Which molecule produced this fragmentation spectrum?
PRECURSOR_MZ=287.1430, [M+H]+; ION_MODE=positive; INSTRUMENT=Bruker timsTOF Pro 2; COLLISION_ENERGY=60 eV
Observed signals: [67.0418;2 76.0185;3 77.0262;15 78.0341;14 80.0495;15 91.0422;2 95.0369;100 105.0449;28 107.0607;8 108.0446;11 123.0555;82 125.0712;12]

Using [M+H]+, the arithmetic 287.1430 - 1.0073 gives 286.1357 Da for M.
formula_candidates=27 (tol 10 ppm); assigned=C13H22N2O3S; error=+2.1 ppm; rdbe=4
Fragment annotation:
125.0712 C6H9N2O+, loss of C7H14O2S
123.0555 C6H7N2O+, loss of C7H16O2S
108.0446 C6H6NO+, loss of C7H17NO2S
107.0607 C6H7N2+, loss of C7H16O3S
105.0449 C6H5N2+, loss of C7H18O3S
95.0369 C5H5NO+, loss of C8H18NO2S
80.0495 C5H6N+, loss of C8H17NO3S
78.0341 C5H4N+, loss of C8H19NO3S
77.0262 C5H3N+, loss of C8H20NO3S
Portions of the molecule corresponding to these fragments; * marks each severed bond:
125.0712 *NCc1ccc(O*)nc1
123.0555 *NCc1ccc(O*)nc1
108.0446 *Cc1ccc(O*)nc1
107.0607 *NCc1ccc(*)nc1
Solution: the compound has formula C13H22N2O3S and SMILES CCCCS(=O)(=O)NCc1ccc(OC(C)C)nc1.
